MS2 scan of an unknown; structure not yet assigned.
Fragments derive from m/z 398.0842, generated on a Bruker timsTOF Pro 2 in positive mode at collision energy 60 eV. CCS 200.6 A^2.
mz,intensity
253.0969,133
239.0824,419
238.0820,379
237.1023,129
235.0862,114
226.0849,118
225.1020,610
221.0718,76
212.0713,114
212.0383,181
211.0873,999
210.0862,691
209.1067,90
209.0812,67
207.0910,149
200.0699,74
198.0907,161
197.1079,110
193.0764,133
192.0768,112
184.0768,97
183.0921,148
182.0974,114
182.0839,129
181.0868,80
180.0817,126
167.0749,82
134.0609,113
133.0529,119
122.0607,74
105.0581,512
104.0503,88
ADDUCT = [M+H]+
FORMULA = C16H19N3O5S2
SMILES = Cc1ccc(C(=O)Nc2ccc(C)c(S(N)(=O)=O)c2)cc1NS(C)(=O)=O
NAME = 3-methanesulfonamido-4-methyl-N-(4-methyl-3-sulfamoylphenyl)benzamide
